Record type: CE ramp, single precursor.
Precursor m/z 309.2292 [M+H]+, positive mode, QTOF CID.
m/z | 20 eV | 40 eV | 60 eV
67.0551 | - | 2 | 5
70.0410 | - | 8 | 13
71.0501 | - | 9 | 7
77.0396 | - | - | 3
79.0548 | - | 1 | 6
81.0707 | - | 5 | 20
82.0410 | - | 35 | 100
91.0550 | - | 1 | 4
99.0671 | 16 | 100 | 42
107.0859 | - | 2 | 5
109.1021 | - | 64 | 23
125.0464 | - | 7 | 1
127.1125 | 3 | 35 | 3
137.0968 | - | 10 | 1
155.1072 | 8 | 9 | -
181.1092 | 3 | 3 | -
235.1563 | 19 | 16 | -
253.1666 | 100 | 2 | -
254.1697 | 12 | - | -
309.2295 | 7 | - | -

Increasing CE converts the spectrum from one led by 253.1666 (C12H21N4O2+) to one led by 82.0410 (C3H4N3+).
Assign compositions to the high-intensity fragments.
253.1666 C12H21N4O2+; 235.1563 C12H19N4O+; 137.0968 C9H13O+; 127.1125 C8H15O+; 109.1021 C8H13+; 99.0671 C3H7N4+; 82.0410 C3H4N3+; 81.0707 C6H9+
So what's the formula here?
C16H28N4O2
Compound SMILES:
CC(C)C1OCCCC1C(=O)NCc1ncnn1C(C)(C)C
